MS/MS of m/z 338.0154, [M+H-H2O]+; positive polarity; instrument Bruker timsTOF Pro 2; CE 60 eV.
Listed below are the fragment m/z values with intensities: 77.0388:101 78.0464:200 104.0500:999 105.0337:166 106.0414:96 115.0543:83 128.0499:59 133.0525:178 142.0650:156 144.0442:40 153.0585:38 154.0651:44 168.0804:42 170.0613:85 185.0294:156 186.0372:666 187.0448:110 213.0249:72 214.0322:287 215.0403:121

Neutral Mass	355.0184
Precursor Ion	C14H12NO5S2+
Fragments	133.0525 C8H7NO+; 106.0414 C7H6O+; 105.0337 C7H5O+; 104.0500 C7H6N+; 78.0464 C6H6+; 77.0388 C6H5+
Diagnostic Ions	105.0337 = benzoyl; 77.0388 = phenyl
Formula	C14H13NO6S2
Rdbe	9
Groups	carboxylic acid; ester; methoxy; aniline nitrogen; sulfonamide; benzene ring; thiophene
Smiles	COC(=O)c1cc(S(=O)(=O)Nc2ccc(C)cc2C(=O)O)cs1
